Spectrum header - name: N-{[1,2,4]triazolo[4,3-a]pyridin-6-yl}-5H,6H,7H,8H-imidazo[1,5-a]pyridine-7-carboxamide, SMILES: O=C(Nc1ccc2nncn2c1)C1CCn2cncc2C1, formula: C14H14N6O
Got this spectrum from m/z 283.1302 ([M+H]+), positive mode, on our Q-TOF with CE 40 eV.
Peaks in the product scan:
77.0385 7
81.0451 16
94.0654 20
104.0499 16
108.0560 16
119.0607 6
120.0591 3
121.0763 100
133.0514 4
134.0585 4
135.0668 45
136.0509 3
149.0716 36
161.0467 21
189.0783 4
201.0787 3
215.0945 3
241.1089 6
283.1316 45
